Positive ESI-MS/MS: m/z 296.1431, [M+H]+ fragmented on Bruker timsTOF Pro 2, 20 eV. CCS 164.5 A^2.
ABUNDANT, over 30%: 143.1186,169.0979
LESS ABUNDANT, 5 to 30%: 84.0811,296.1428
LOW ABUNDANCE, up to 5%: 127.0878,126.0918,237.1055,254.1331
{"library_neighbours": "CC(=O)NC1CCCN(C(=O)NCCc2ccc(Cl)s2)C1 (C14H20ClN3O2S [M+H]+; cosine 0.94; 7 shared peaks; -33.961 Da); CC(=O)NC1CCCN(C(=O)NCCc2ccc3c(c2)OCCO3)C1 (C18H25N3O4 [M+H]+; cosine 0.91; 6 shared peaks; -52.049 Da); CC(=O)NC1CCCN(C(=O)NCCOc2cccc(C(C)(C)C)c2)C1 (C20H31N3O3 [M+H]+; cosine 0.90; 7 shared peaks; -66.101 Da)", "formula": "C14H21N3O2S", "precursor_ion": "C14H22N3O2S+", "fragments": "169.0979 C8H13N2O2+, 143.1186 C7H15N2O+, 127.0878 C6H11N2O+, 126.0918 C7H12NO+, 84.0811 C5H10N+", "smiles": "CC(=O)NC1CCCN(C(=O)NCCc2ccsc2)C1"}
